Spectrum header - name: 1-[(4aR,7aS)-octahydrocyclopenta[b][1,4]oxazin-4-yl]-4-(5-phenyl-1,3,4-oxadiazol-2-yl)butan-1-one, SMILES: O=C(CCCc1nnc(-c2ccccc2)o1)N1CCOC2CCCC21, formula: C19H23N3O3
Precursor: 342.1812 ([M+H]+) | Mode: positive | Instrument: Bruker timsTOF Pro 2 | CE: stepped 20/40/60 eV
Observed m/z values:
mz,intensity
342.1818,14
215.0825,100
187.0877,35
128.1082,4
119.0612,3
105.0345,9
104.0507,3
77.0400,3
Collision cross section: 187.3
